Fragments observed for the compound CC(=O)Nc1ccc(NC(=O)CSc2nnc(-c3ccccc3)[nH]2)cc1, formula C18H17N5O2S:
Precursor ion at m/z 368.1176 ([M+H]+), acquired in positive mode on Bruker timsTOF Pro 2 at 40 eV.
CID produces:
|| Peak m/z || relative abundance || Annotation ||
|| 190.044 || 100 || C9H8N3S+ ||
|| 104.050 || 15 || C7H6N+ ||
|| 151.087 || 14 || C8H11N2O+ ||
|| 161.018 || 12 || C8H5N2S+ ||
|| 131.061 || 10 || C8H7N2+ ||
|| 218.038 || 7 || C10H8N3OS+ ||
|| 109.076 || 7 || C6H9N2+ ||
|| 192.041 || 6 ||  ||
|| 121.077 || 3 || C7H9N2+ ||
|| 87.001 || 3 ||  ||
|| 103.042 || 2 || C7H5N+ ||
|| 149.071 || 2 || C8H9N2O+ ||
|| 146.071 || 2 || C8H8N3+ ||
CCS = 192.4
